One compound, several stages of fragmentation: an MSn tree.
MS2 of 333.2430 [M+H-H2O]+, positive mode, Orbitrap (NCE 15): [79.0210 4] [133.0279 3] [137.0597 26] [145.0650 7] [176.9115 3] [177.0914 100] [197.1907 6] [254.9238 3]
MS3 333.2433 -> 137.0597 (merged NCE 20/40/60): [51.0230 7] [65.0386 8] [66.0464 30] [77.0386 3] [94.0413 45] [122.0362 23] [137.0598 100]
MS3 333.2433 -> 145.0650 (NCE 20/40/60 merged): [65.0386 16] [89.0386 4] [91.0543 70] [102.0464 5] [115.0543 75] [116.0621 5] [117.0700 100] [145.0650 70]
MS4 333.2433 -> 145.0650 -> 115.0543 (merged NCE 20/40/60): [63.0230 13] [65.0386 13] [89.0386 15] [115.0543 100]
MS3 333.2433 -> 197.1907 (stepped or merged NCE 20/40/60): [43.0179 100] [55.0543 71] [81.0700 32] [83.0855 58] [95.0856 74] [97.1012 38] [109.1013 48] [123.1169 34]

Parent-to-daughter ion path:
C21H33O3+ -(C13H24O)-> C8H9O2+
C21H33O3+ -(C11H24O2)-> C10H9O+ -(CH2O)-> C9H7+
C21H33O3+ -(C8H8O2)-> C13H25O+
Which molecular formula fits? C21H34O4. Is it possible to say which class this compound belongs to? Phenols / Methoxyphenols. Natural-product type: Polyketides > Aromatic polyketides > Catechols with side chains. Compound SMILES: CCCCCCCCCC(O)CC(=O)CCc1ccc(O)c(OC)c1. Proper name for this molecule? 10-Gingerol.
